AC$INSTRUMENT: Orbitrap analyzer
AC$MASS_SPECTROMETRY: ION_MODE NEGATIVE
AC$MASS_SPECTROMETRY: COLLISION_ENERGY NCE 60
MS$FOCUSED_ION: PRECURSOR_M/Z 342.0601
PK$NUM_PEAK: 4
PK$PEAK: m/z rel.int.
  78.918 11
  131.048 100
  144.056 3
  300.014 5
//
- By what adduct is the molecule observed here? [M-H]-
- Formula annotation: C17H18BrN3
- Assign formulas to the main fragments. 300.014 C14H11BrN3-; 131.048 C7H5N3-; 78.918 Br-
- Which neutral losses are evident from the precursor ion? C3H6 (propene) to 300.014
- Which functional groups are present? benzene ring; imidazole; aryl bromide
- Name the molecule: N-[(4-BROMOPHENYL)METHYL]-1-(PROPAN-2-YL)-1H-1,3-BENZODIAZOL-2-AMINE
- Structure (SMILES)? CC(C)n1c(NCc2ccc(Br)cc2)nc2ccccc21
